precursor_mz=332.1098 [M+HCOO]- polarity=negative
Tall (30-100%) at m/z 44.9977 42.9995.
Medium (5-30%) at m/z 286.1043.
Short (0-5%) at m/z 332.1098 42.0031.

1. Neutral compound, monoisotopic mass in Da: 287.1118
2. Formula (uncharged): C18H14BNO2
3. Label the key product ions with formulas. 286.1043 C18H13BNO2-, 42.9995 BO2-
4. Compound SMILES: OB(O)c1ccc(-n2c3ccccc3c3ccccc32)cc1
5. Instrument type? Orbitrap ID-X, MSn scans merged into one pseudo-MS2
6. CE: stepped or merged NCE 15/20/40/60
